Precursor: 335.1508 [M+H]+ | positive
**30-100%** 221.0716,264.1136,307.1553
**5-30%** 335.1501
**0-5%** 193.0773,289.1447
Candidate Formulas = C19H18N4O2 (+1.6 ppm), C11H22N6O4S (+3.6 ppm), C14H16F2N8 (-9.2 ppm); 57 CHNOPSFCl formulas within 10 ppm
Formula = C19H18N4O2
Rdbe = 13
Smiles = CC1C(=O)NCCN1C(=O)c1cccc(Nc2ccc(C#N)cc2)c1
Name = 4-{[3-(2-methyl-3-oxopiperazine-1-carbonyl)phenyl]amino}benzonitrile
Instrument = Bruker timsTOF Pro 2
Collision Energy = 20 eV
Ccs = 185.0
